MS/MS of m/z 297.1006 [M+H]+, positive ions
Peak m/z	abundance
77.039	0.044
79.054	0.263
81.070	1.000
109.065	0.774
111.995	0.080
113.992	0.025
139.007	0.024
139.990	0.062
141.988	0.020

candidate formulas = C14H17ClN2O3 (+1.9 ppm), C12H16N4O3S (-3.3 ppm), C10H10F2N8O (-4.2 ppm), C7H14ClFN8O2 (+7.1 ppm), C17H13FN2O2 (-9.4 ppm); 41 CHNOPSFCl formulas within 10 ppm
formula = C14H17ClN2O3
fragments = 139.990 C6H3ClNO+; 111.995 C5H3ClN+; 109.065 C7H9O+; 81.070 C6H9+; 79.054 C6H7+
groups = ester; amide; methoxy; pyridine; aryl chloride
smiles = COC(=O)C1CCCCC1NC(=O)c1ccc(Cl)cn1
instrument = Bruker timsTOF Pro 2
collision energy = 40 eV
ccs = 165.3
